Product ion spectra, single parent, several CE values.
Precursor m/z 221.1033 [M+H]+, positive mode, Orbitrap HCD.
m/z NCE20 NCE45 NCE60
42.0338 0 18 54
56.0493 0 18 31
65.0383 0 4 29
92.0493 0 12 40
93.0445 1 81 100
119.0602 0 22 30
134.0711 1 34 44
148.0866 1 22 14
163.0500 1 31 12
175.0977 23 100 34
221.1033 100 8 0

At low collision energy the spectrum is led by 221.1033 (C10H13N4O2+); at high energy, 93.0445 (C5H5N2+) takes over.
1. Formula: C10H12N4O2
2. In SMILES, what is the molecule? Cc1nn(C)cc1-c1ccn(CC(=O)O)n1
